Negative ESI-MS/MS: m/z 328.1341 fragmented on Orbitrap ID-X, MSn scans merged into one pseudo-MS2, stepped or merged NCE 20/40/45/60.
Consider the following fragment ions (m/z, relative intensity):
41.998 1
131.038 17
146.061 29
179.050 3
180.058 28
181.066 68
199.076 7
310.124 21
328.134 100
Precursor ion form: [M-H]-. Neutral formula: C22H19NO2. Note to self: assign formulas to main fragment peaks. 310.124 C22H16NO-; 181.066 C13H9O-; 180.058 C13H8O-; 146.061 C9H8NO-; 131.038 C8H5NO-. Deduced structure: CCc1ccccc1NC(=O)c1ccc(C(=O)c2ccccc2)cc1.
